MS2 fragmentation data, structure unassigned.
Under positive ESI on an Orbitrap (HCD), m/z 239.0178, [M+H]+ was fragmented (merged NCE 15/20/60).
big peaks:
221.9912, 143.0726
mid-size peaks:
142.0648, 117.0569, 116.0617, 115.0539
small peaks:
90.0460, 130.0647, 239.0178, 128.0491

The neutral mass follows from [M+H]+ as 239.0178 - 1.0073 = 238.0105 Da.
Allowing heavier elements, C10H11BrN2 fits at -0.2 ppm (RDBE 6).
Breaking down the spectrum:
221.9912 C10H9BrN+, loss of ammonia (H3N)
143.0726 C10H9N+, loss of BrH3N
142.0648 C10H8N+, loss of BrH4N
117.0569 C8H7N+, loss of C2H5BrN
115.0539 C9H7+, loss of CH5BrN2
Explained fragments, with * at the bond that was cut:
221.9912 *CCc1c[nH]c2cc(Br)ccc12
143.0726 *CCc1c[nH]c2cc(*)ccc12
142.0648 *CCc1c[nH]c2cc(*)ccc12
117.0569 *c1ccc2c(*)c[nH]c2c1
Identify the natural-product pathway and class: Alkaloids; Tryptophan alkaloids; Simple indole alkaloids
From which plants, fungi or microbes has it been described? Didemnum candidum
Name: 2-(6-bromo-1H-indol-3-yl)ethanamine; Formula: C10H11BrN2; SMILES: NCCc1c[nH]c2cc(Br)ccc12
